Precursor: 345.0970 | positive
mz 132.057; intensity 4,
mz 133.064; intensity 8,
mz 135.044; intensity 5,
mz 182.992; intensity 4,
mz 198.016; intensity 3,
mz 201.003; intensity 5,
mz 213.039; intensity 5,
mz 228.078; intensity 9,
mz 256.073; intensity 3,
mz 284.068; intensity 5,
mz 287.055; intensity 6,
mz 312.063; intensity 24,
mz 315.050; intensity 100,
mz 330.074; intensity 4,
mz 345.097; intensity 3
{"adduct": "[M+H]+", "formula": "C18H16O7", "precursor_ion": "C18H17O7+", "smiles": "COc1ccc(-c2cc(=O)c3c(O)c(OC)c(O)c(OC)c3o2)cc1", "name": "Nevadensin", "reported_from": "Mentha x piperita, Limnophila geoffrayi, Ocimum americanum, Helianthus annuus and 26 more", "instrument": "Orbitrap ID-X", "collision_energy": "NCE 45%"}
